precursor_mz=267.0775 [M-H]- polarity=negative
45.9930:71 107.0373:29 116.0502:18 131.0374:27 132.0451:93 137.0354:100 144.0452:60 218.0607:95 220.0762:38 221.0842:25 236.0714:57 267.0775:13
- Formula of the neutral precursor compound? C15H12N2O3
- Precursor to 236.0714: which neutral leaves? HNO
- Best-matching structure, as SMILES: c1ccccc1C(=O)C=CNc1cccc([N+](=O)[O-])c1
- Instrument: Orbitrap ID-X
- CE: 45% (normalized)
